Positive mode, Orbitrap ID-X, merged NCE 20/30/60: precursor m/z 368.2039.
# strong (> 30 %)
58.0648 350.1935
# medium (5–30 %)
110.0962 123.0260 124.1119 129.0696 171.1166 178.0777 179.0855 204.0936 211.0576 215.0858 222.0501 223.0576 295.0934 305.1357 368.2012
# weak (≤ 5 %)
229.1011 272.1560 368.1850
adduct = [M+H]+
neutral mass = 367.1970
candidate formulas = C23H29NOS (-1.0 ppm), C17H32Cl2FN3 (+2.4 ppm), C14H29N3O8 (+3.2 ppm), C14H28F2N5O2P (+4.8 ppm), C18H24F3N5 (-4.8 ppm); 19 CHNOPSFCl formulas within 5 ppm
formula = C23H29NOS
fragments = 350.1935 C23H28NS+, 178.0777 C14H10+, 58.0648 C3H8N+
diagnostic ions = 58.0648 = dimethyliminium
smiles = CN(C)CC1CCCCC1C1(O)c2ccccc2CSc2ccccc21
name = 11-)2-)(dimethylamino)methyl(cyclohexyl(-6H-benzo)c()1(benzothiepin-11-ol
